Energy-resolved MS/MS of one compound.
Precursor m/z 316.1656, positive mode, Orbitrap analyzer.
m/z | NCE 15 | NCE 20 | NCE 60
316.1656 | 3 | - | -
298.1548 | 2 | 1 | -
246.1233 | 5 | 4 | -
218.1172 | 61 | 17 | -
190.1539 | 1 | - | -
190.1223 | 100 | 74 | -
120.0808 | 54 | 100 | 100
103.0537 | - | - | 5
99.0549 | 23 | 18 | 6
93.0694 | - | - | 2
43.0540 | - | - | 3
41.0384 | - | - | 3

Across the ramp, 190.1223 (C12H16NO+) is the base peak at the low end and 120.0808 (C8H10N+) at the high end.
- Which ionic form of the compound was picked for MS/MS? [M+H]+
- Assign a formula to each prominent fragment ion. 218.1172 C13H16NO2+, 190.1223 C12H16NO+, 120.0808 C8H10N+, 99.0549 C4H7N2O+
- What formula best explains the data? C17H21N3O3
- What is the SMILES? Cc1cc(NC(=O)C(Cc2ccccc2)NC(=O)C(C)C)no1
